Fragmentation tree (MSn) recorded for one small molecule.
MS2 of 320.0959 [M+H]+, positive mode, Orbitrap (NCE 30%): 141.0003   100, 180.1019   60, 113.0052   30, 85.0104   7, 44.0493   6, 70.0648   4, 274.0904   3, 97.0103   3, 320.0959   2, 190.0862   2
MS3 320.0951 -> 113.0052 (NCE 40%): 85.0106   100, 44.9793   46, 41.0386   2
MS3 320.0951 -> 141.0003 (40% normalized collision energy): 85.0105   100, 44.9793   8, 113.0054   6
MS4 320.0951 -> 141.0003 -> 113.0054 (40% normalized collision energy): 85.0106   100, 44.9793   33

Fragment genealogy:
C16H18NO4S+ -(C11H13NO3)-> C5H5OS+
C16H18NO4S+ -(C10H13NO2)-> C6H5O2S+ -(CO)-> C5H5OS+
{"formula": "C16H17NO4S", "smiles": "CN(CC1COc2ccccc2O1)C(C(=O)O)c1ccsc1"}
